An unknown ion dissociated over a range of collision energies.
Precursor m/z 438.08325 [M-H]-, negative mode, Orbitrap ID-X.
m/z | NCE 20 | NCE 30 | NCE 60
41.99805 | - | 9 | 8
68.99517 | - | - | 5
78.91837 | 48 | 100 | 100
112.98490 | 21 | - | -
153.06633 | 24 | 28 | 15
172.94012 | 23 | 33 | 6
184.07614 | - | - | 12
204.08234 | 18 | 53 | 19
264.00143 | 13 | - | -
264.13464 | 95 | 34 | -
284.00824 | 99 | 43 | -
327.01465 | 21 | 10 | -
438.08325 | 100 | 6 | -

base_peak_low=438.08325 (C19H22BrFN3O3-); base_peak_high=78.91837 (Br-)
FRAGMENTS	327.01465 C13H13BrFN2O2-, 264.13464 C13H18N3O3-, 264.00143 C12H11BrNO-, 184.07614 C12H10NO-, 172.94012 C6H3BrF-, 153.06633 C7H9N2O2-, 78.91837 Br-
FORMULA	C19H23BrFN3O3
SMILES	CC1CCNC(=O)C1NC(=O)C1CCCCN1C(=O)c1ccc(Br)c(F)c1
